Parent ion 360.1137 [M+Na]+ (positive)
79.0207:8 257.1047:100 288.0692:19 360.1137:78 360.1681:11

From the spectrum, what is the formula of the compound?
C19H19N3OS
Precursor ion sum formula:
C19H19N3NaOS+
Resolved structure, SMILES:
CNC(=O)CSc1ncc(-c2ccccc2)n1-c1ccccc1C
MS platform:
Orbitrap ID-X
Collision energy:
NCE 30%
